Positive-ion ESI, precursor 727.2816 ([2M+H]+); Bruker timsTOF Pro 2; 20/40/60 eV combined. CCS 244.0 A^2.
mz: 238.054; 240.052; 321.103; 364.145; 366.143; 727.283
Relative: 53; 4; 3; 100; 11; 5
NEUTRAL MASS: 363.1365
FORMULA: C16H21N5O3S
SMILES: Cc1ccc(S(=O)(=O)NC2CC2)cc1C(=O)N(C)Cc1nncn1C
